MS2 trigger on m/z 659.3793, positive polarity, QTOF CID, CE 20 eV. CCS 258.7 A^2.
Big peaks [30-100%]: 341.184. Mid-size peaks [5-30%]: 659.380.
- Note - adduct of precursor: [2M+Na]+
- Based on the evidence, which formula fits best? C18H26N2O3
- Fragment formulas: 341.184 C18H26N2NaO3+
- Anyone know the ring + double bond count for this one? 7
